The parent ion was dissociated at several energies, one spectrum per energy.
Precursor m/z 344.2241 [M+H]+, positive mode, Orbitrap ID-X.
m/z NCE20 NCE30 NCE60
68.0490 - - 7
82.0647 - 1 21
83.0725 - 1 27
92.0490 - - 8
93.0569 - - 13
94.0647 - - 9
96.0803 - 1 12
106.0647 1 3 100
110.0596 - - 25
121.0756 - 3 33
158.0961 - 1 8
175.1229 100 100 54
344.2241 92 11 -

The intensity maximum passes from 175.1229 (C11H15N2+) at low energy to 106.0647 (C7H8N+) at high energy.
Formula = C19H26FN5
Smiles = n1cnc(N(C)C2CCCN(Cc3ccccn3)C2)c(F)c1C(C)C
